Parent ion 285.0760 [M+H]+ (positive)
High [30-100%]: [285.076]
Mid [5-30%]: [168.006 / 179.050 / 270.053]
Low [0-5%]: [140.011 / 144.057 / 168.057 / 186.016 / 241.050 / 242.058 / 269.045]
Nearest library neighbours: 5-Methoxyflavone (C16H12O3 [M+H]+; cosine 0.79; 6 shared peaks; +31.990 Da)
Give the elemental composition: C16H12O5
Annotate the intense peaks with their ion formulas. 270.053 C15H10O5+, 241.050 C14H9O4+
Which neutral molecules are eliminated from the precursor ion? CH3 (a methyl radical) to 270.053
Biosynthetic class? Shikimates and Phenylpropanoids / Flavonoids
Elucidated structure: Oc1cc(O)c(OC)c2oc(-c3ccccc3)cc(=O)c12
What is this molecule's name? Wogonin
Most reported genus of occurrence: Scutellaria
Which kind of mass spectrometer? Orbitrap ID-X
Collision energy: NCE 15/20/45/60 merged
